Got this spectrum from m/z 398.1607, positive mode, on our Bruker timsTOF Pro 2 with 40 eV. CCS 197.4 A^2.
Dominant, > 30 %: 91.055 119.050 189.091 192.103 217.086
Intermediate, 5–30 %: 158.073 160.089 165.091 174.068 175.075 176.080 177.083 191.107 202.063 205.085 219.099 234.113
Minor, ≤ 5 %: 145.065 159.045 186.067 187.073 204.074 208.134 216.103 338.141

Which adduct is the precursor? [M+H]+. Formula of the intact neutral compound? C22H23NO6. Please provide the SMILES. COc1cc2c(cc1OC)C(CC(=O)O)N(C(=O)C1Cc3ccccc3O1)CC2.
